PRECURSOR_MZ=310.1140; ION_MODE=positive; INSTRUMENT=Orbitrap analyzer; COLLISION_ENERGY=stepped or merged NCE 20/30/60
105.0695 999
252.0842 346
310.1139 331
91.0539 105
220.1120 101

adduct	[M]+
neutral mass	310.1140
candidate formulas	C18H18N2OS (+1.8 ppm), C10H14N8O4 (+2.4 ppm), C17H20ClFO2 (+3.1 ppm); 21 CHNOPSFCl formulas within 5 ppm
formula	C18H18N2OS
fragments	252.0842 C16H14NS+; 220.1120 C16H14N+; 105.0695 C8H9+; 91.0539 C7H7+
smiles	Cc1ccccc1Cn1cc(SCC(N)=O)c2ccccc21
name	2-((1-(2-methylbenzyl)-1H-indol-3-yl)thio)acetamide
